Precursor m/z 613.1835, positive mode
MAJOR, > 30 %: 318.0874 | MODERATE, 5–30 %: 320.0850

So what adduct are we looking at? [2M+Na]+. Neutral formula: C15H18ClNO3. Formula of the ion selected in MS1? C30H36Cl2N2NaO6+. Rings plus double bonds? 7. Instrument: Bruker timsTOF Pro 2. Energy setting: stepped 20/40/60 eV. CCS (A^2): 237.8.
